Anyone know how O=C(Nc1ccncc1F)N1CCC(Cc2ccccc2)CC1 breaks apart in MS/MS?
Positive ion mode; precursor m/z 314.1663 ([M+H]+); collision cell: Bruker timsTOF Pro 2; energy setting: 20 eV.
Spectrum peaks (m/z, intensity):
91.0550(3), 114.0355(5), 139.0309(64), 176.1440(98), 202.1232(17), 314.1664(100)
CCS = 184.3
